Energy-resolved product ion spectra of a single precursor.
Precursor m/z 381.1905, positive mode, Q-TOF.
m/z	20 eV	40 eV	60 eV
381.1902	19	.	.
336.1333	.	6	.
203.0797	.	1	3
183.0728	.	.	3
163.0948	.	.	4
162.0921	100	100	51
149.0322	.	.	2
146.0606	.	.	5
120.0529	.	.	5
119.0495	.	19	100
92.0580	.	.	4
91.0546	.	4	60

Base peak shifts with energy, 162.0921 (C10H12NO+) first, then 119.0495 (C8H7O+) at the top of the ramp.
adduct	[M+H]+
fragments	162.0921 C10H12NO+, 119.0495 C8H7O+, 91.0546 C7H7+
formula	C19H23F3N4O
smiles	C(c1ccccc1C(=O)N1CCCC(c2ncc(C(F)(F)F)[nH]2)C1)N(C)C
